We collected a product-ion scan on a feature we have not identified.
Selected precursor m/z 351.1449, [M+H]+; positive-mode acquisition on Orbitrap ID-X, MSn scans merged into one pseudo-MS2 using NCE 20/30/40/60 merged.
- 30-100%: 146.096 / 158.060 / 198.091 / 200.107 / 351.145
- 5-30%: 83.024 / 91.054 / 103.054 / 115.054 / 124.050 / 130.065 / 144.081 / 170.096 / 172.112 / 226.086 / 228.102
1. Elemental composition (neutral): C19H18N4O3
2. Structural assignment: Cc1nc(-c2noc(C3CC(=O)N(c4ccc5c(c4)CCC5)C3)n2)co1
